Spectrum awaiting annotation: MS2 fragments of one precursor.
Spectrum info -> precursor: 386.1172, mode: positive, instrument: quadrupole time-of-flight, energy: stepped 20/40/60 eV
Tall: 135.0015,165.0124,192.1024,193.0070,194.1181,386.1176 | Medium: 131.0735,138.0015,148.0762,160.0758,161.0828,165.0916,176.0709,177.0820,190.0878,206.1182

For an [M+H]+ ion, the uncharged species has mass 386.1172 - 1.0073 = 385.1099 Da.
Mass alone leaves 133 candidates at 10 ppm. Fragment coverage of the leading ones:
C19H19N3O4S +0.8 ppm, 100%
C12H19N9O2S2 -1.0 ppm, 100%
C12H16F5N7S -2.3 ppm, 100%
NOTE: C19H19N3O4S and C12H19N9O2S2 tie on coverage -> reporting C19H19N3O4S (+0.8 ppm, RDBE 12)
Which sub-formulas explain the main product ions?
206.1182 C12H16NO2+, loss of C7H4N2O2S
194.1181 C11H16NO2+, loss of C8H4N2O2S
193.0070 C8H5N2O2S+, loss of C11H15NO2
192.1024 C11H14NO2+, loss of C8H6N2O2S
176.0709 C10H10NO2+, loss of C9H10N2O2S
165.0124 C7H5N2OS+, loss of C12H15NO3
135.0015 C6H3N2S+, loss of C13H17NO4
Interpreted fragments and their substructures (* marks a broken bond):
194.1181 *N1CCc2cc(OC)c(OC)cc2C1
193.0070 *C(=O)Cn1cnc2sccc2c1=O
192.1024 *N1CCc2cc(OC)c(OC)cc2C1
165.0124 *Cn1cnc2sccc2c1=O
Annotation: COc1cc2c(cc1OC)CN(C(=O)Cn1cnc3sccc3c1=O)CC2, C19H19N3O4S
Q: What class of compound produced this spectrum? Tetrahydroisoquinolines
